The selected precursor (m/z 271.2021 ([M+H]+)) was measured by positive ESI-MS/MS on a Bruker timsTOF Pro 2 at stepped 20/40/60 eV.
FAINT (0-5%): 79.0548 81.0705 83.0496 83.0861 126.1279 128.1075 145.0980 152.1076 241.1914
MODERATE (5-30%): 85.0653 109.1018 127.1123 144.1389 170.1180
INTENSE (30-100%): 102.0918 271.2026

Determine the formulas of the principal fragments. 144.1389 C8H18NO+, 109.1018 C8H13+, 102.0918 C5H12NO+
Formula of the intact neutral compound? C14H26N2O3
How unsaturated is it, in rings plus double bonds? 3
What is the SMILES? CC(C)C1OCCC1CNC(=O)NCC1CCOC1
